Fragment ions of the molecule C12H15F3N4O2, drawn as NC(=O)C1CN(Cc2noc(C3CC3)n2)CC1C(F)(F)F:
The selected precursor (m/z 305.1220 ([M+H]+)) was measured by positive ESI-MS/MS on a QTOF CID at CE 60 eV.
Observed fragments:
strong (>30%): 98.041 137.021 [C5H4F3O+] 138.053 [C5H7F3N+] 150.053 [C6H7F3N+] 166.048 [C6H7F3NO+]
medium (5-30%): 80.050 81.058 82.066 [C5H8N+] 89.021 [C4H3F2+] 91.036 [C4H5F2+] 103.036 [C5H5F2+] 109.027 [C4H4F3+] 118.047 [C5H6F2N+] 130.047 136.037 [C5H5F3N+] 195.075 [C7H10F3N2O+]
